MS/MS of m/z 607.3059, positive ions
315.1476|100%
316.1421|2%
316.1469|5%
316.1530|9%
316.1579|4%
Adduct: [2M+Na]+
Formula: C16H21FN2O2
Instrument: Bruker timsTOF Pro 2
Collision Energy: stepped 20/40/60 eV
Ccs: 263.6
